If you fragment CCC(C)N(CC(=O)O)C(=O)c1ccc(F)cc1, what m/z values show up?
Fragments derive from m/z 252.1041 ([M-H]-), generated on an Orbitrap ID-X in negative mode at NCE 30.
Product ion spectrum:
strong (>30%): 206.098 [C12H13FNO-] 152.051 149.028 95.030 [C6H4F-]
medium (5-30%): 252.103 [C13H15FNO3-] 208.114 [C12H15FNO-] 190.103 [C12H13FN-] 178.067 151.043 150.035 123.025 [C7H4FO-]
weak (<5%): 139.020 135.061 120.025 [C7H3FN-] 112.076 [C6H10NO-] 93.034 [C6H5O-] 41.998 [CNO-]
